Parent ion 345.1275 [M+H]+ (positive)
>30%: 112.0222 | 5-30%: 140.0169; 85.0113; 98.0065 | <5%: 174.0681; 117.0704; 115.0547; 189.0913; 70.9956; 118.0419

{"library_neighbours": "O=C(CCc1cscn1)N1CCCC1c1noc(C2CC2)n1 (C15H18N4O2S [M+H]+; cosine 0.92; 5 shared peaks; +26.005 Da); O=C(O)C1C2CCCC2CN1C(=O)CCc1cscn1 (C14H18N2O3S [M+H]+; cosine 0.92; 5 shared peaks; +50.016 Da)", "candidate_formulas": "C18H20N2O3S (+2.2 ppm), C9H21ClN6O6 (-2.6 ppm), C16H22F2N2S2 (+2.8 ppm); 81 CHNOPSFCl formulas within 10 ppm", "formula": "C18H20N2O3S", "smiles": "O=C(CCc1cscn1)N1CCCC1c1cccc2c1OCCO2", "instrument": "Bruker timsTOF Pro 2", "collision_energy": "60 eV", "ccs": "180.1"}
